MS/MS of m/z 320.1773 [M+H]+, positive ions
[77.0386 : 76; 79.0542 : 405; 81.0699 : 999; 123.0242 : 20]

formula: C17H22FN3O2
fragments: 81.0699 C6H9+; 79.0542 C6H7+; 77.0386 C6H5+
smiles: COC1CCC(N(C)Cc2nnc(-c3ccc(F)cc3)o2)CC1
instrument: Bruker timsTOF Pro 2
collision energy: 60 eV
ccs: 181.9
